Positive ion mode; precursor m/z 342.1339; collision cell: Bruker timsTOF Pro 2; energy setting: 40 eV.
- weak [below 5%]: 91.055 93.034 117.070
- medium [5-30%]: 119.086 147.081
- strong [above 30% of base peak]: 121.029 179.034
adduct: [M+H]+
neutral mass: 341.1263
precursor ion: C19H20NO5+
formula: C19H19NO5
rdbe: 11
groups: carboxylic acid; amide; benzene ring
smiles: Cc1cccc2c1CC(NC(=O)c1ccc(OCC(=O)O)cc1)CO2
name: 2-{4-[(5-methyl-3,4-dihydro-2H-1-benzopyran-3-yl)carbamoyl]phenoxy}acetic acid
